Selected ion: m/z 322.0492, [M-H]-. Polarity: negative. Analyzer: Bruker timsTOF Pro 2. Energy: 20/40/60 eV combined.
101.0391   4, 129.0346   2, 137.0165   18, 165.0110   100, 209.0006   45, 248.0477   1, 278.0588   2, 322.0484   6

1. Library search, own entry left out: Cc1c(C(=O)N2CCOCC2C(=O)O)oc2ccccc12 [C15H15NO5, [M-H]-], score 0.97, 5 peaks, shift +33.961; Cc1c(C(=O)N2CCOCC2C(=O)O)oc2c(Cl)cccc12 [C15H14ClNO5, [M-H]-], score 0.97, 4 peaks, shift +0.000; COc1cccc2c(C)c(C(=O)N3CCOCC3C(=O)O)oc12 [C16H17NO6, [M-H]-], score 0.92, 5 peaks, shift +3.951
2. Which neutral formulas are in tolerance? C15H14ClNO5 (+1.3 ppm), C13H13N3O5S (-3.5 ppm), C7H19FN3O4PS2 (+8.1 ppm); 83 CHNOPSFCl formulas within 10 ppm
3. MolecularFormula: C15H14ClNO5
4. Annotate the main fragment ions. 165.0110 C9H6ClO-; 137.0165 C8H6Cl-; 101.0391 C8H5-
5. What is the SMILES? c1(C(=O)N2CCOCC2C(=O)O)oc2ccc(Cl)cc2c1C
